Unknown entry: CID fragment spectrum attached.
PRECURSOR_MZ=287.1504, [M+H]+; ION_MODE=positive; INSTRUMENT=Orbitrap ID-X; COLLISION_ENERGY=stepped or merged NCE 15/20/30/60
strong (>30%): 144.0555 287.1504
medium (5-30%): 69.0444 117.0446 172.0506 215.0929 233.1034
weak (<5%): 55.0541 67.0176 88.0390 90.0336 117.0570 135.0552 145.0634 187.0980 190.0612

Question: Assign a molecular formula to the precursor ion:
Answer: C15H19N4O2+
Question: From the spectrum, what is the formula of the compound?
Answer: C15H18N4O2
Question: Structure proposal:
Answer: CC1CCOCCN1C(=O)c1ccnc(-n2cccn2)c1
